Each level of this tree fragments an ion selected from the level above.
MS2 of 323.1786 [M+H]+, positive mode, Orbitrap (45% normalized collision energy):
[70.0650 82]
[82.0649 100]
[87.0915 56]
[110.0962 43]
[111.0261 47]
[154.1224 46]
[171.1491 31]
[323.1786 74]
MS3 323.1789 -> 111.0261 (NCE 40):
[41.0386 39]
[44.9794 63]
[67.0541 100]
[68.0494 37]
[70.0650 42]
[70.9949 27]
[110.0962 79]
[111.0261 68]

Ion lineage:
C17H27N2O2S+ -(C11H20N2O2)-> C6H7S+
formula: C17H26N2O2S
smiles: Cc1ccsc1CCC(=O)NC1CCN(C2CCOCC2)C1
